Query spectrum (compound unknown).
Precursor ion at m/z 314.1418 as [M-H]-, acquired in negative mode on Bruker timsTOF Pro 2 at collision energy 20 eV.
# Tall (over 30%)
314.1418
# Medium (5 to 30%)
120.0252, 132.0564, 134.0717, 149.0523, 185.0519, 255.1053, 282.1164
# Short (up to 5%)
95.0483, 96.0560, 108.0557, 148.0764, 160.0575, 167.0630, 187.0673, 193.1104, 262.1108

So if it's [M-H]-, the molecule itself is 314.1418 + 1.0073 = 315.1491 Da.
Of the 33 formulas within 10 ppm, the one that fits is C16H18FN5O (-1.5 ppm, RDBE 10).
Product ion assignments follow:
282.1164 C15H13FN5-, loss of methanol (CH4O)
185.0519 C11H6FN2-, loss of C5H11N3O
134.0717 C7H8N3-, loss of C9H9FN2O
132.0564 C7H6N3-, loss of C9H11FN2O
120.0252 C7H3FN-, loss of C9H14N4O
Hence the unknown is COC1CC(c2nc(C)n[nH]2)N(Cc2ccc(C#N)c(F)c2)C1, corresponding to C16H18FN5O.
A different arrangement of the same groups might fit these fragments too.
